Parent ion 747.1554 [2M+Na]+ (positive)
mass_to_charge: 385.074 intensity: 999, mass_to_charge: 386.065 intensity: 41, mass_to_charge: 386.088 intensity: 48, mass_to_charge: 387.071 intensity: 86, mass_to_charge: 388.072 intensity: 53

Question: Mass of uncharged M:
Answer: 362.0837
Question: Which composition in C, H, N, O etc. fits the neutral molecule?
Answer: C19H14N4O2S
Question: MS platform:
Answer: Bruker timsTOF Pro 2
Question: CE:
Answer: 20 eV
Question: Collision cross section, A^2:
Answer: 267.6
